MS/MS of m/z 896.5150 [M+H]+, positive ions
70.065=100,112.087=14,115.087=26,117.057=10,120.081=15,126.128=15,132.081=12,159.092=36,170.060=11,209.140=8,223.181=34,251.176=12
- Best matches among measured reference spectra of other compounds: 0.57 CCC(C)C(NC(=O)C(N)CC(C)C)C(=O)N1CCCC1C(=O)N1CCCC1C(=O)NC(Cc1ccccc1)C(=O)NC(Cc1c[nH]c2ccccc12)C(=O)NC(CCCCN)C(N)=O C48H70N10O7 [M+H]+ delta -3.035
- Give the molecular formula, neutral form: C47H65N11O7
- Which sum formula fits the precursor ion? C47H66N11O7+
- Main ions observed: 170.060 C11H8NO+, 159.092 C10H11N2+, 132.081 C9H10N+, 120.081 C8H10N+, 70.065 C4H8N+
- Hallmark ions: 159.092 = tryptophan immonium, 120.081 = phenylalanine immonium, 70.065 = pyrrolinium (proline/pyrrolidine immonium)
- State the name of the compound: PMX-53
- Propose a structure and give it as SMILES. CC(=O)NC(Cc1ccccc1)C(=O)NC1CCCNC(=O)C(CCCN=C(N)N)NC(=O)C(Cc2c[nH]c3ccccc23)NC(=O)C(CC2CCCCC2)NC(=O)C2CCCN2C1=O
- Instrument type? Orbitrap ID-X, MSn scans merged into one pseudo-MS2
- CE: merged NCE 20/40/45/60
